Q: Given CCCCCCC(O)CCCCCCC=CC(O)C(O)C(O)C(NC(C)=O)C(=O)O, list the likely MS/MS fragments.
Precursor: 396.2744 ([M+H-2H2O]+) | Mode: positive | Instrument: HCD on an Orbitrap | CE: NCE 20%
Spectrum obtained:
60.044 25 C2H6NO+
100.039 36 C4H6NO2+
102.055 26 C4H8NO2+
121.101 26 C9H13+
124.039 64 C6H6NO2+
128.034 21 C5H6NO3+
255.211 31
257.227 100
261.221 83 C18H29O+
274.254 20
290.249 38
292.264 70
301.217 38
318.243 70
336.254 57 C20H34NO3+
360.253 24 C22H34NO3+
